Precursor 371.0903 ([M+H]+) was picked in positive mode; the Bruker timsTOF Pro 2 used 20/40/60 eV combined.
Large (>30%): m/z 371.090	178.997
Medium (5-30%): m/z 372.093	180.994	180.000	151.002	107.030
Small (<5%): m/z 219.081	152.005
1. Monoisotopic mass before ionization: 370.0821
2. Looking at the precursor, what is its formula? C16H20FN2O3S2+
3. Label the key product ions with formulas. 178.997 C9H4FOS+, 151.002 C8H4FS+
4. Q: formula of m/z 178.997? C9H4FOS+
5. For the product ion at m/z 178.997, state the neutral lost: C7H16N2O2S
6. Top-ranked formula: C16H19FN2O3S2
7. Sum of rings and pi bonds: 8
8. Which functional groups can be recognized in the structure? amide; sulfonamide; benzene ring; piperidine; thiophene; aryl fluoride
9. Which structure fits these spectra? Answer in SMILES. CS(=O)(=O)NCC1CCCN(C(=O)c2cc3cc(F)ccc3s2)C1
10. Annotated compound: N-{[1-(5-fluoro-1-benzothiophene-2-carbonyl)piperidin-3-yl]methyl}methanesulfonamide
